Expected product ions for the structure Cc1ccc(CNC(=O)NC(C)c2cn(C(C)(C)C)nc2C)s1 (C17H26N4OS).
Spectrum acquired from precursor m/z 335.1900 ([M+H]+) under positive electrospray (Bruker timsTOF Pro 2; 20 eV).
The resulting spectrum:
strong (>30%): 83.0608 [C4H7N2+] 109.0770 [C6H9N2+] 279.1281 [C13H19N4OS+]
medium (5-30%): 152.0825 [C7H10N3O+] 171.0596 [C7H11N2OS+] 197.0749 [C9H13N2OS+] 335.1903 [C17H27N4OS+]
Ion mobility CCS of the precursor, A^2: 183.3
